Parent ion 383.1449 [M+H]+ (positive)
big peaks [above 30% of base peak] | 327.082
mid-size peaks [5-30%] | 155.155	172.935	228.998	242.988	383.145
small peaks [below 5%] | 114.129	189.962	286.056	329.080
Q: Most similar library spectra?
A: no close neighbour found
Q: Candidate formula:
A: C17H27BrN4O
Q: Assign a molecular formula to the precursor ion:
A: C17H28BrN4O+
Q: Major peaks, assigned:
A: 327.082 C13H20BrN4O+, 242.988 C7H8BrN4O+, 228.998 C8H10BrN2O+, 172.935 C4H2BrN2O+, 155.155 C9H19N2+
Q: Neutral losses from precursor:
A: C4H8 (butene) to 327.082
Q: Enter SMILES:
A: CCC(CC)CN(CCC#N)C(=O)c1nn(C(C)(C)C)cc1Br
Q: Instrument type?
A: Bruker timsTOF Pro 2
Q: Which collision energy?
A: 20 eV
Q: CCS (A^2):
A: 184.0
